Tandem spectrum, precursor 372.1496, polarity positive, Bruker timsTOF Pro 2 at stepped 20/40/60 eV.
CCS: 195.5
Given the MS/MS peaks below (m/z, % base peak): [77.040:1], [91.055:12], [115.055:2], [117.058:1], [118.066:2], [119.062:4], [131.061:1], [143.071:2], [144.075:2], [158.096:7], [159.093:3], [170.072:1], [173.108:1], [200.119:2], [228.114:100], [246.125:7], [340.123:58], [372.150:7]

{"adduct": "[M+H]+", "neutral_losses": "CH4O (methanol) to 340.123", "diagnostic_ions": "91.055 = benzyl/tropylium", "formula": "C18H21N5O2S", "smiles": "c1(COC)csc(NC(=O)c2nc(C)n(-c3ccccc3C(C)C)n2)n1"}
